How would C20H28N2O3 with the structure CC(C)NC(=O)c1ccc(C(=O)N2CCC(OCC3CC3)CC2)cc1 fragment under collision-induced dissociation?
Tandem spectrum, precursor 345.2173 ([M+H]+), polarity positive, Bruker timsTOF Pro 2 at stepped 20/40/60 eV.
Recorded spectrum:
<peaks>
• 91.055:2% C7H7+
• 103.018:10% C7H3O+
• 105.034:7% C7H5O+
• 119.073:3% C8H9N+
• 134.097:8% C9H12N+
• 147.069:4% C9H9NO+
• 148.040:10% C8H6NO2+
• 190.087:100% C11H12NO2+
• 249.124:2% C13H17N2O3+
• 273.161:19% C16H21N2O2+
• 291.171:64% C16H23N2O3+
• 345.219:30% C20H29N2O3+
</peaks>
CCS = 198.9
